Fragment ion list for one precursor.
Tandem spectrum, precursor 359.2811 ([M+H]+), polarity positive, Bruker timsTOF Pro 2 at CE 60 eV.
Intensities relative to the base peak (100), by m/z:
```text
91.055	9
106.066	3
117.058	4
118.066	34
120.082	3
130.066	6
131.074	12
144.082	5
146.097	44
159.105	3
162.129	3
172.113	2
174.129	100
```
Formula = C21H34N4O
Smiles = CCN(C)CC1CCN(C(=O)NCc2ccccc2N2CCCCC2)C1
